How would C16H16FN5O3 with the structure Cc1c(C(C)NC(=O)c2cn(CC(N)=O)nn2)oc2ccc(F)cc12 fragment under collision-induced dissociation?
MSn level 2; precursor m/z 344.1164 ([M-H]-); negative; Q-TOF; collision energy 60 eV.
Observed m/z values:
92.052 = 14
97.041 = 12
101.036 = 10
106.067 = 14
111.026 = 18
121.044 = 13
121.048 = 8
123.059 = 15
135.023 = 14
151.056 = 100 C9H8FO-
177.071 = 12
177.077 = 8
